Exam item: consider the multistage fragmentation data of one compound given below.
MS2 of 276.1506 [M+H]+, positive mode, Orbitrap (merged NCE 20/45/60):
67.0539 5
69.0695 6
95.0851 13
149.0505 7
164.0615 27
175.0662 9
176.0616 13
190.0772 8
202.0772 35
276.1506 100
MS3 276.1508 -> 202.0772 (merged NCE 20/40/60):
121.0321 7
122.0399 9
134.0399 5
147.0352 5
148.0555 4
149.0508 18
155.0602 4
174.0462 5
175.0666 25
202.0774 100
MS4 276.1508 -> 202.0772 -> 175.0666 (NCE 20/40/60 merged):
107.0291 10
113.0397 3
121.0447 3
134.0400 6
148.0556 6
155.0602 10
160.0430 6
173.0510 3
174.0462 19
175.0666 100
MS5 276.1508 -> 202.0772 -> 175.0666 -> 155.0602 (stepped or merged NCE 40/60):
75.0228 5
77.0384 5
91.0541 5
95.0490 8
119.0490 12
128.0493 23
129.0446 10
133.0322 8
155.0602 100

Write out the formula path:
C15H19FN3O+ -(C4H10O)-> C11H9FN3+ -(CHN)-> C10H8FN2+ -(FH)-> C10H7N2+
What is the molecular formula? C15H18FN3O. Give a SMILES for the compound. CC1(C)CCC(CNc2ncnc3ccc(F)cc23)O1.
